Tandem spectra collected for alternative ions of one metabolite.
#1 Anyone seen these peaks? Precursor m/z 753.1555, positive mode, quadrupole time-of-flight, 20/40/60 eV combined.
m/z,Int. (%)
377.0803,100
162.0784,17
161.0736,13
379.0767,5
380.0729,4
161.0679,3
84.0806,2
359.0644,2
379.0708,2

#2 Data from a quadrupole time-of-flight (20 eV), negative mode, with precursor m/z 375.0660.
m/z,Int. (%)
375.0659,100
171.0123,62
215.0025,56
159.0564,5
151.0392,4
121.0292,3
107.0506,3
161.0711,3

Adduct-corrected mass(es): 376.0741 from 753.1555 as [2M+H]+, 376.0733 from 375.0660 as [M-H]-.
{"formula": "C17H16N2O6S", "fragments": "from the [2M+H]+ precursor, 377.0803 C17H17N2O6S+; 162.0784 C9H10N2O+", "name": "4-methoxy-3-[(2-oxo-1,2,3,4-tetrahydroquinolin-6-yl)sulfamoyl]benzoic acid", "smiles": "COc1ccc(C(=O)O)cc1S(=O)(=O)Nc1ccc2c(c1)CCC(=O)N2"}
